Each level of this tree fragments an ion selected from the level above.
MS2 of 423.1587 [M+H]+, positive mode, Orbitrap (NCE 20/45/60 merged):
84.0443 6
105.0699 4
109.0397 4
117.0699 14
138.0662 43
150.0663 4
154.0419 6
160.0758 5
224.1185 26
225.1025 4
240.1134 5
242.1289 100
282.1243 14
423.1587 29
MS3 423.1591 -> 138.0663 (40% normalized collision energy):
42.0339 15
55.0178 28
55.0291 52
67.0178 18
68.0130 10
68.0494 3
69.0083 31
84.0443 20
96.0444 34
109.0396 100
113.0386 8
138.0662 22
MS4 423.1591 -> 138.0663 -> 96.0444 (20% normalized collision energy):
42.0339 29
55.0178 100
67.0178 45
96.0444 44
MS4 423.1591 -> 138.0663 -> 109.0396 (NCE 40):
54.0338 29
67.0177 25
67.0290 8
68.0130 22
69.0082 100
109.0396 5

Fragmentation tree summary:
C23H24ClN4O2+ -(C17H16ClNO)-> C6H8N3O+ -(CH2N2)-> C5H6NO+
C23H24ClN4O2+ -(C17H16ClNO)-> C6H8N3O+ -(CH3N)-> C5H5N2O+
{"formula": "C23H23ClN4O2", "smiles": "n1c(OCC(=O)Nc2ccc(C)cc2Cl)cc(C)nc1N1CCc2ccccc2C1"}
